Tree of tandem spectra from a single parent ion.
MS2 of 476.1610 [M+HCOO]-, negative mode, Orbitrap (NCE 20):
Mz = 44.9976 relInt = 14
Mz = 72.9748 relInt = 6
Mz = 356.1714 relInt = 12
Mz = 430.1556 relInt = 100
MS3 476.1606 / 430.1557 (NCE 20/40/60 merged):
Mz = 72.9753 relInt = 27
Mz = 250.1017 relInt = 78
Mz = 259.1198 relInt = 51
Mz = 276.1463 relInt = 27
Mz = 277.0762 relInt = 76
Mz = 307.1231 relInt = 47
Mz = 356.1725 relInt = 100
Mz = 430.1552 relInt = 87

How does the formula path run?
C21H26N5O6S-, minus CH2O2 gives C20H24N5O4S-
1. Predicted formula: C20H25N5O4S
2. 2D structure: Cn1c(=O)c2c(SCC(=O)NCc3ccco3)nc(CC(C)(C)C)nc2n(C)c1=O
